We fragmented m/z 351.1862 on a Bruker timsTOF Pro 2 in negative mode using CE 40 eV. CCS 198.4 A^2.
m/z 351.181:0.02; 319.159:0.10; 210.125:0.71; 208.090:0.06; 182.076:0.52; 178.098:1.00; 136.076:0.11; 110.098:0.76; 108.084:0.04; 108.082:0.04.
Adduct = [M-H]-
Neutral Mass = 352.1933
Formula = C17H28N4O2S
Fragments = 319.159 C16H23N4OS-; 182.076 C8H12N3S-; 136.076 C8H10NO-; 110.098 C7H12N-; 108.082 C7H10N-
Neutral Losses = CH4O (methanol) to 319.159
Rdbe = 6
Name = 1-(5-cyclohexyl-1,3,4-thiadiazol-2-yl)-3-cyclopentyl-3-(2-methoxyethyl)urea
Smiles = COCCN(C(=O)Nc1nnc(C2CCCCC2)s1)C1CCCC1
